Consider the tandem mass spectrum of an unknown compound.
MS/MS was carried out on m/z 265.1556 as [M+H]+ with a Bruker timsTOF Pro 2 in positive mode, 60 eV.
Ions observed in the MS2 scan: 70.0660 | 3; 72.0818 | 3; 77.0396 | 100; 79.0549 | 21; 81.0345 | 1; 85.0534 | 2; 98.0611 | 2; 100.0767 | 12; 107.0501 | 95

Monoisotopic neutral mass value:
264.1474
Parent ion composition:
C14H21N2O3+
Which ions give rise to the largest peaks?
107.0501 C7H7O+, 79.0549 C6H7+, 77.0396 C6H5+
m/z 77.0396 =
C6H5+
Which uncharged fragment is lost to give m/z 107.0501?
C7H14N2O2
Which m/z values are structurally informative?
100.0767 = methylene-morpholinium, 77.0396 = phenyl
What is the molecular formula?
C14H20N2O3
Determine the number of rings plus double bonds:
6
Which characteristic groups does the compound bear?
amide, phenol, tertiary amine, benzene ring, morpholine
Output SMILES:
CN1CCOC(C(=O)N(C)Cc2cccc(O)c2)C1
